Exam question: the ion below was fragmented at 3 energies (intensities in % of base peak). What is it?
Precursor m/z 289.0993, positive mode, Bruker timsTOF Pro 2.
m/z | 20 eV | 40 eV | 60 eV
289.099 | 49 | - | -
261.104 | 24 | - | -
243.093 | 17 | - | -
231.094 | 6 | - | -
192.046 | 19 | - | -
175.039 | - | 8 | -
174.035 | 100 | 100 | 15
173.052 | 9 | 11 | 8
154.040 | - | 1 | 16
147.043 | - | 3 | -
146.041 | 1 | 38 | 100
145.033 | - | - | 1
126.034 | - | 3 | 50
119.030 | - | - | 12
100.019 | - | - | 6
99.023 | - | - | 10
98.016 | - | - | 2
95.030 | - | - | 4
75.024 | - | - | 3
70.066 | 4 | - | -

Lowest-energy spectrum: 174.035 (C10H5FNO+) on top. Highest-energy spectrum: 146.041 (C9H5FN+) on top.
ADDUCT: [M+H]+
FRAGMENTS: 261.104 C14H14FN2O2+; 243.093 C14H12FN2O+; 174.035 C10H5FNO+; 173.052 C10H6FN2+; 146.041 C9H5FN+; 126.034 C9H4N+
FORMULA: C15H13FN2O3
SMILES: CC1(NC(=O)c2cc(F)cc3cccnc23)CCOC1=O
